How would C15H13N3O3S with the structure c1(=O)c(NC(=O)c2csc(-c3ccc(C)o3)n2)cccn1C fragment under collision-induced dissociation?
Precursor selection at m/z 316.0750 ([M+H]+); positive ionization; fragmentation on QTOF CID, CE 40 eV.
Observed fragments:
<peaks>
120.045 [100];
298.065 [85] C15H12N3O2S+;
192.013 [74] C9H6NO2S+;
164.018 [27] C8H6NOS+;
147.056 [20];
191.028 [12] C9H7N2OS+;
255.047 [5];
256.054 [4] C13H10N3OS+;
163.033 [4] C8H7N2S+;
270.070 [3] C14H12N3OS+;
283.042 [3] C14H9N3O2S+;
176.005 [3] C8H4N2OS+;
210.023 [3];
119.061 [2]
</peaks>
